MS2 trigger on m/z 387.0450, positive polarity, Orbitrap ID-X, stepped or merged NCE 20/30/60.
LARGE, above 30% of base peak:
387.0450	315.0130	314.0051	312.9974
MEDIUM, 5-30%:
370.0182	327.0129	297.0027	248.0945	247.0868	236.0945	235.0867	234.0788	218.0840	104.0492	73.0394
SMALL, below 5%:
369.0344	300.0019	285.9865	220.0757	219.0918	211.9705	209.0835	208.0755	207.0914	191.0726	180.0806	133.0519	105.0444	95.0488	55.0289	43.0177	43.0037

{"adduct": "[M+H]+", "formula": "C17H15BrN4O2", "smiles": "NNC(=O)COc1ccc(Br)cc1-c1ccnn1-c1ccccc1"}
